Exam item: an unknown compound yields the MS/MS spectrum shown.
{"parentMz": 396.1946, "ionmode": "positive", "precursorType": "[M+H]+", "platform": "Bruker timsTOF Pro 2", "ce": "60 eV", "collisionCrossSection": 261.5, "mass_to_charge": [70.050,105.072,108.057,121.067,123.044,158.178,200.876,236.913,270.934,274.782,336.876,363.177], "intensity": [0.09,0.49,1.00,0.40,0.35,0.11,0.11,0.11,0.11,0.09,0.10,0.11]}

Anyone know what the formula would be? C20H22FN7O
Moieties: amide, benzene ring, pyrrolidine, aryl fluoride
2D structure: Cc1cc(F)ccc1C(=O)NCC12CCCC1CN(c1ccc3nnnn3n1)C2
